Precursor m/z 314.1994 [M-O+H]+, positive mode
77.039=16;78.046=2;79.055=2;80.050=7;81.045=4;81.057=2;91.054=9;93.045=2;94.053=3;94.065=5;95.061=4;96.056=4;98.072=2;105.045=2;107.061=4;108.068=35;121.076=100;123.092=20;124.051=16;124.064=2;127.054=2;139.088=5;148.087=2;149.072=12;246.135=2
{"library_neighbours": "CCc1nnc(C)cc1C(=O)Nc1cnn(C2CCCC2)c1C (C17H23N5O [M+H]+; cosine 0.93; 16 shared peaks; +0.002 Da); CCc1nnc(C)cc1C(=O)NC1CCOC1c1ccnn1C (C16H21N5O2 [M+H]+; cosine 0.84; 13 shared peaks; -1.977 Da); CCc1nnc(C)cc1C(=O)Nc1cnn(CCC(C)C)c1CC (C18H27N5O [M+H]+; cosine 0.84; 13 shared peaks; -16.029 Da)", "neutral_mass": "329.1885", "formula": "C14H27N5O2S", "fragments": "123.092 C7H11N2+; 121.076 C7H9N2+; 108.068 C6H8N2+", "rdbe": "4", "smiles": "CCCn1cc(CN2CCCN(S(=O)(=O)NCC)CC2)cn1", "instrument": "Bruker timsTOF Pro 2", "collision_energy": "60 eV", "ccs": "177.8"}
